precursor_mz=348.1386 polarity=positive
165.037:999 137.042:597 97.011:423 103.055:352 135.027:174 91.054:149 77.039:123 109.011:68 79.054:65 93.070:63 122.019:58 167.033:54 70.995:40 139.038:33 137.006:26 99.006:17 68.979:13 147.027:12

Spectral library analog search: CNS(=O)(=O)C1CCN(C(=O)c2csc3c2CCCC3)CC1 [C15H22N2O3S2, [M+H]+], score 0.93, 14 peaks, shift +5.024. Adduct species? [M+H]+. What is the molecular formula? C17H21N3O3S. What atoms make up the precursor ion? C17H22N3O3S+. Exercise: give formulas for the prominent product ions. 165.037 C9H9OS+; 137.042 C8H9S+; 135.027 C8H7S+; 109.011 C6H5S+; 97.011 C5H5S+. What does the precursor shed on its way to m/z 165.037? C8H13N3O2. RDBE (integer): 9. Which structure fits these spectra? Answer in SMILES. COC1CC(c2nc(C)no2)N(C(=O)c2csc3c2CCCC3)C1. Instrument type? Bruker timsTOF Pro 2. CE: 60 eV. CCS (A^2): 180.1.
